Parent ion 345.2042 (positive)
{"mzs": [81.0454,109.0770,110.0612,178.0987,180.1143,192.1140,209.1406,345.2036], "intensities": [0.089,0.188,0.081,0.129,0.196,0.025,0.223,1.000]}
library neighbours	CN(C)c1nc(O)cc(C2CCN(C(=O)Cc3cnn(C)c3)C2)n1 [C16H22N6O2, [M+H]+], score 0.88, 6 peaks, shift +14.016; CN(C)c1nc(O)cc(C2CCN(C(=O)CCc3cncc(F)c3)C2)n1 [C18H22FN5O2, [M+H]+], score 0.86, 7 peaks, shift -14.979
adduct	[M+H]+
formula	C17H24N6O2
fragments	209.1406 C10H17N4O+, 180.1143 C9H14N3O+, 109.0770 C6H9N2+
groups	amide; pyrrolidine; pyrazole; pyrimidine
smiles	CCn1cc(CC(=O)N2CCC(c3cc(O)nc(N(C)C)n3)C2)cn1
name	1-{3-[2-(dimethylamino)-6-hydroxypyrimidin-4-yl]pyrrolidin-1-yl}-2-(1-ethyl-1H-pyrazol-4-yl)ethan-1-one
instrument	Bruker timsTOF Pro 2
collision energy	stepped 20/40/60 eV
ccs	175.6
